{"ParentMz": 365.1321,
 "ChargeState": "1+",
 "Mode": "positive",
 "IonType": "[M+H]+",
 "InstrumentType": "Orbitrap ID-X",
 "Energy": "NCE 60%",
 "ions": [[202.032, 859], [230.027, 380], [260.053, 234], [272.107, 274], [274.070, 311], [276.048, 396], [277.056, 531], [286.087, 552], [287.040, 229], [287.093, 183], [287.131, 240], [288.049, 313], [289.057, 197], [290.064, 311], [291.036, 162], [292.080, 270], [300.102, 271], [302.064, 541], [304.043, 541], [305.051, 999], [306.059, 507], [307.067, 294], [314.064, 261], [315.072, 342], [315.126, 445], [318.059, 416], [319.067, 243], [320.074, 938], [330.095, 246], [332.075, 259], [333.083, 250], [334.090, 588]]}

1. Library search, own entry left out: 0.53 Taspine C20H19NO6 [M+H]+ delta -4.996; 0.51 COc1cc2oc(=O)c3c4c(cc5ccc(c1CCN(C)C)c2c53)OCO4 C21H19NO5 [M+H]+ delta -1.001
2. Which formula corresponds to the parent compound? C21H20N2O2S
3. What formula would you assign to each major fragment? 320.074 C19H14NO2S+; 305.051 C18H11NO2S+; 202.032 C11H8NOS+
4. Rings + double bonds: 13
5. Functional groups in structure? phenol; primary amine; benzene ring; pyridine; thiophene
6. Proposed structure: Cc1cc(O)c(-c2ccc(C(C)CN)cc2)c2c1[nH]c(=O)c1sccc12
